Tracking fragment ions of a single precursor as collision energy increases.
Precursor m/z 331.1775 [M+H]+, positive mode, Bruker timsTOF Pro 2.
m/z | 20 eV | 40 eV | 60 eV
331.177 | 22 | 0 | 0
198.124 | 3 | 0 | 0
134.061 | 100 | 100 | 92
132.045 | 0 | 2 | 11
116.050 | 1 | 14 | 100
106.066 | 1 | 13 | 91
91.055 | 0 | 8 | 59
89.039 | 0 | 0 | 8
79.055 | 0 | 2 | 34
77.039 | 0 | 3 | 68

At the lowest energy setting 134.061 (C8H8NO+) is the base peak; at the highest, 116.050 (C8H6N+) is.
Q: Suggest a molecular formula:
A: C17H22N4O3
Q: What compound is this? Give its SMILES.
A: c1ccc(C(=O)N2CCOC(c3nnc(C(C)C)o3)C2)c(NC)c1
Q: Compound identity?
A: N-methyl-2-{2-[5-(propan-2-yl)-1,3,4-oxadiazol-2-yl]morpholine-4-carbonyl}aniline
